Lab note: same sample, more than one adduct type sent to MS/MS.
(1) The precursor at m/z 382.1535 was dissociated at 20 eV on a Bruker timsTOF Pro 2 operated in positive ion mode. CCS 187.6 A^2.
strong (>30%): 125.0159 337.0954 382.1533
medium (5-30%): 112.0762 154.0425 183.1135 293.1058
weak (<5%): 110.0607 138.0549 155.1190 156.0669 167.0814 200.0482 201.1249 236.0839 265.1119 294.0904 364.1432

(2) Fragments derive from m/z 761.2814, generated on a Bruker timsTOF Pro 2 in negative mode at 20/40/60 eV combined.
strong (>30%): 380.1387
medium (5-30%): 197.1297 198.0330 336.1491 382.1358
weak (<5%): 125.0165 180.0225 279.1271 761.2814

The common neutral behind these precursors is 381.1462 from 382.1535 as [M+H]+, 381.1443 from 761.2814 as [2M-H]-.
{"formula": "C18H24ClN3O4", "fragments": "from the [M+H]+ precursor, 337.0954 C16H18ClN2O4+, 293.1058 C15H18ClN2O2+, 183.1135 C9H15N2O2+, 125.0159 C7H6Cl+, 112.0762 C6H10NO+", "smiles": "C(C(=O)O)N(Cc1ccc(Cl)cc1)C(=O)C1CCN(C(=O)N(C)C)CC1", "name": "2-{N-[(4-chlorophenyl)methyl]-1-[1-(dimethylcarbamoyl)piperidin-4-yl]formamido}acetic acid"}
